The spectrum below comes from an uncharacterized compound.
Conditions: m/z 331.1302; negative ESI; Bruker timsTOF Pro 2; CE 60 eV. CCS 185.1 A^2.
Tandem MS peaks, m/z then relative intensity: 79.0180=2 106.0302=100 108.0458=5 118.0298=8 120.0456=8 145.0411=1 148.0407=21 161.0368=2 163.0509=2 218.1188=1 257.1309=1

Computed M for [M-H]-: 331.1302 + 1.0073 = 332.1375
61 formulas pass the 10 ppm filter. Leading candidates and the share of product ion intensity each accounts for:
C17H20N2O5 +0.8 ppm, 100%
C10H20N8O3S -1.3 ppm, 100%
C11H21N6O4P +3.9 ppm, 100%
No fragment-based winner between C17H20N2O5 and C10H20N8O3S; C17H20N2O5 is assigned (+0.8 ppm, RDBE 9).
Major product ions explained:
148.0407 C8H6NO2-, loss of C9H13NO3
120.0456 C7H6NO-, loss of C10H13NO4
118.0298 C7H4NO-, loss of C10H15NO4
108.0458 C6H6NO-, loss of C11H13NO4
106.0302 C6H4NO-, loss of C11H15NO4
Portions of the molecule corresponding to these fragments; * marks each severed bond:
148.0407 *c1ccc2c(c1)NC(=O)CO2
The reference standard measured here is 4-methyl-1-(3-oxo-3,4-dihydro-2H-1,4-benzoxazine-6-amido)cyclohexane-1-carboxylic acid, C17H20N2O5, CC1CCC(NC(=O)c2ccc3c(c2)NC(=O)CO3)(C(=O)O)CC1.
